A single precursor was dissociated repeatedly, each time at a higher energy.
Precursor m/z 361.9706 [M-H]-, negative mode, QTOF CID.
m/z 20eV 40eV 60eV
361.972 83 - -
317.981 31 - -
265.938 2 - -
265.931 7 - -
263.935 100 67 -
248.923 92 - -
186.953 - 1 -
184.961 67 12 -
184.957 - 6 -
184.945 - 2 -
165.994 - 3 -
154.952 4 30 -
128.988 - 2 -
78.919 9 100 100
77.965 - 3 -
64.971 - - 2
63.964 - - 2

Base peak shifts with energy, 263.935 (C7H7BrNO3S-) first, then 78.919 (Br-) at the top of the ramp.
Fragment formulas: 317.981 C11H13BrNO3S-, 263.935 C7H7BrNO3S-, 248.923 C7H6BrO3S-, 184.961 C7H6BrO-, 154.952 C6H4Br-, 78.919 Br-. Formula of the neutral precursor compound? C12H14BrNO5S. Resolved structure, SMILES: COc1ccc(Br)cc1S(=O)(=O)NC1CC(C(=O)O)C1.
